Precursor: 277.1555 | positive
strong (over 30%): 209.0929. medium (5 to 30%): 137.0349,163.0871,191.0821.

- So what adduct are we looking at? [M+H]+
- What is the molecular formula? C15H20N2O3
- What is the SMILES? O=C(Nc1ccc(OC2CCCC2)nc1)C(O)C1CC1
- Identified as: N-[6-(cyclopentyloxy)pyridin-3-yl]-2-cyclopropyl-2-hydroxyacetamide
- MS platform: Bruker timsTOF Pro 2
- Collision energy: 20 eV
- Collision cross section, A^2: 173.0
